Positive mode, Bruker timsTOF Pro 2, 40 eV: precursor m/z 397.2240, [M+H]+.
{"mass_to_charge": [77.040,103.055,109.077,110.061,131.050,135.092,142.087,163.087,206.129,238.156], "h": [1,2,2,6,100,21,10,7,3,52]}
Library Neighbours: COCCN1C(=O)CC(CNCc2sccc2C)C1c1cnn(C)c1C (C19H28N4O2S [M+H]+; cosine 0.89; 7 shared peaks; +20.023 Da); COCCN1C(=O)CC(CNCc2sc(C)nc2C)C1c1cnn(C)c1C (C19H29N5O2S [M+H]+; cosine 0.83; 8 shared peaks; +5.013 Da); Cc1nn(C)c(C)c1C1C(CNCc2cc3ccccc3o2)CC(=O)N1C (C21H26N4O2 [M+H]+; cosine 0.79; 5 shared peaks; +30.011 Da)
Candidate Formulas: C19H37FO3S2 (-0.2 ppm), C22H28N4O3 (+1.5 ppm), C16H29N8O2P (+4.1 ppm), C18H24N10O (+8.2 ppm); 62 CHNOPSFCl formulas within 10 ppm
Formula: C22H28N4O3
Precursor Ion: C22H29N4O3+
Fragments: 238.156 C12H20N3O2+, 206.129 C11H16N3O+, 163.087 C9H11N2O+, 142.087 C7H12NO2+, 135.092 C8H11N2+, 131.050 C9H7O+, 110.061 C6H8NO+
Groups: lactam, methoxy, secondary amine, benzene ring, furan, pyrazole
Smiles: COCCN1C(=O)CC(CNCc2cc3ccccc3o2)C1c1cnn(C)c1C
